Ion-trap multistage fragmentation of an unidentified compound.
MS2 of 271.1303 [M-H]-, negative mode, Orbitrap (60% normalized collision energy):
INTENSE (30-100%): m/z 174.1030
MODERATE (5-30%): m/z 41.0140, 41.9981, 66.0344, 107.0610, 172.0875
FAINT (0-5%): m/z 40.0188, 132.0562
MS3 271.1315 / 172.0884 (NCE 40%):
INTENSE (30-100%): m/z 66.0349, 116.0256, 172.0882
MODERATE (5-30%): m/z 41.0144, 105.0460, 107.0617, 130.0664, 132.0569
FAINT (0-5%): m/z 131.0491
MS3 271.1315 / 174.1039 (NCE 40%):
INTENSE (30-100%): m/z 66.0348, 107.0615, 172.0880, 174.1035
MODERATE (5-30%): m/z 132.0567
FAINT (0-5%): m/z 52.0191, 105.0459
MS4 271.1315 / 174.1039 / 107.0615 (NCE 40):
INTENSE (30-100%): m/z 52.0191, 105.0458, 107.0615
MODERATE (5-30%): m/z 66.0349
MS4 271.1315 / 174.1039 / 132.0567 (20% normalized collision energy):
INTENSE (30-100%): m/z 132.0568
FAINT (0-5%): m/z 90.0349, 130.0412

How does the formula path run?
C13H15N6O-, minus C3H5N3O gives C10H10N3-
C13H15N6O-, minus C3H3N3O gives C10H12N3-, minus C3H6 gives C7H6N3-
Q: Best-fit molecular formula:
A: C13H16N6O
Q: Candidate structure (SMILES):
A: O=c1[nH]nc(CNc2nc(C3CC3)nc3c2CCC3)[nH]1
